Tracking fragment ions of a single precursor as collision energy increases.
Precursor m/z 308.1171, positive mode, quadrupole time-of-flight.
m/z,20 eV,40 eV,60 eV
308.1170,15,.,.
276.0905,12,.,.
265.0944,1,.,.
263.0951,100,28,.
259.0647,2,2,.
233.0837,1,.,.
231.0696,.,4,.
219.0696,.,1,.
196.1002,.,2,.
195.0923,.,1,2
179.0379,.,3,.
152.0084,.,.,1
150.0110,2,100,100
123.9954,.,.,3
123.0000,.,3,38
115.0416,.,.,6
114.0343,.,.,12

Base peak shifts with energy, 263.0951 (C14H16ClN2O+) first, then 150.0110 (C8H5ClN+) at the top of the ramp.
- Adduct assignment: [M+H]+
- Label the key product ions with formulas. 276.0905 C14H15ClN3O+, 263.0951 C14H16ClN2O+, 150.0110 C8H5ClN+, 123.0000 C7H4Cl+, 114.0343 C8H4N+
- What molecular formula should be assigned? C15H18ClN3O2
- Structure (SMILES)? COCC1(C(N)=O)CCCN1Cc1ccc(C#N)cc1Cl
